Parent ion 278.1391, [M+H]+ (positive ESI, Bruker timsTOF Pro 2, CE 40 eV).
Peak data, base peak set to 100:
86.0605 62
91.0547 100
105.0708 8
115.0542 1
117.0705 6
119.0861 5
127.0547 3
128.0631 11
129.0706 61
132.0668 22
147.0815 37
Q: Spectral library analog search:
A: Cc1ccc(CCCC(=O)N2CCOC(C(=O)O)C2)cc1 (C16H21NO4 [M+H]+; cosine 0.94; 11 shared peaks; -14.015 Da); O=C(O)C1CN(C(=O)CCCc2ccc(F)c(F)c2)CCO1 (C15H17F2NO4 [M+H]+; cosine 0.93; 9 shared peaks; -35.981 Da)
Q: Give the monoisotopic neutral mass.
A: 277.1314
Q: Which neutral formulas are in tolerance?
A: C15H19NO4 (+1.5 ppm), C10H20ClN5O2 (+4.6 ppm), C13H24FNS2 (-5.8 ppm); 15 CHNOPSFCl formulas within 10 ppm
Q: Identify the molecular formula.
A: C15H19NO4
Q: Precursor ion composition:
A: C15H20NO4+
Q: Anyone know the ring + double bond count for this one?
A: 7
Q: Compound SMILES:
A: O=C(O)C1COCCN1C(=O)CCCc1ccccc1
Q: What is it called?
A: 4-(4-phenylbutanoyl)morpholine-3-carboxylic acid
